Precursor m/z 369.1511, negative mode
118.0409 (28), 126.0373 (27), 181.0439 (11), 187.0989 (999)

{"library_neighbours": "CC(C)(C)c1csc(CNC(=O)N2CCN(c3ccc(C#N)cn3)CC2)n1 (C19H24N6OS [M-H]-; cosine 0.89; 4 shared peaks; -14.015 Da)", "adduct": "[M-H]-", "neutral_mass": "370.1576", "formula": "C18H22N6OS", "fragments": "187.0989 C10H11N4-", "groups": "nitrile, urea, pyridine, piperazine, thiazole", "name": "4-(5-cyanopyridin-2-yl)-N-{[4-(propan-2-yl)-1,3-thiazol-2-yl]methyl}piperazine-1-carboxamide", "smiles": "CC(C)c1csc(CNC(=O)N2CCN(c3ccc(C#N)cn3)CC2)n1", "instrument": "Bruker timsTOF Pro 2", "collision_energy": "20 eV", "ccs": "201.6"}
